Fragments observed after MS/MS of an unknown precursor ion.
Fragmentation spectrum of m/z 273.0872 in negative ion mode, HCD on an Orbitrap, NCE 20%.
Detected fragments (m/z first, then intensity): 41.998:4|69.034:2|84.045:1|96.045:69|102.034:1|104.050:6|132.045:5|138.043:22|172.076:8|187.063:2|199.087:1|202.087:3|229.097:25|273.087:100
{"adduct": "[M-H]-", "formula": "C14H14N2O4", "groups": "carboxylic acid, amide, benzene ring", "smiles": "Cc1noc(C)c1C(=O)NCc1cccc(C(=O)O)c1"}
